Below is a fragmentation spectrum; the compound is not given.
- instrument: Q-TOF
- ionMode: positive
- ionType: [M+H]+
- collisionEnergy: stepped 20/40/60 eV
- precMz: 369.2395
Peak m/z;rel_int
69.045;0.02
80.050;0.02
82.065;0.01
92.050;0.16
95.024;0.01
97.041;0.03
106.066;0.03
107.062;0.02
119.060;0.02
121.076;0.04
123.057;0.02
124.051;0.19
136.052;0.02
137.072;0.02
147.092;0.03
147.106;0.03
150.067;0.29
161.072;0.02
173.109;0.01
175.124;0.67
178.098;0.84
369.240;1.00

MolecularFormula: C20H28N6O. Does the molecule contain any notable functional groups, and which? secondary amine, tertiary amine, aniline nitrogen, pyridine, piperidine. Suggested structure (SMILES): O=c1[nH]ccnc1N1CCCC(NC2CCN(Cc3ccncc3)CC2)C1.
